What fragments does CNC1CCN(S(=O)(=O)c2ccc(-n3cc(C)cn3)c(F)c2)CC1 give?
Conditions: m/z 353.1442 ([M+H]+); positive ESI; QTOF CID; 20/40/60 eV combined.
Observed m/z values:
101.0394 | 35
108.0247 | 39
109.0300 | 30
128.0520 | 42
135.0366 | 122
148.0564 | 43
155.0617 | 54
160.0433 | 51 C6H10NO2S+
163.0680 | 38 C9H8FN2+
175.0672 | 649 C10H8FN2+
191.0619 | 347
239.0292 | 438 C10H8FN2O2S+
268.0580 | 179
322.1031 | 292 C15H17FN3O2S+
353.1453 | 999 C16H22FN4O2S+
Collision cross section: 184.4
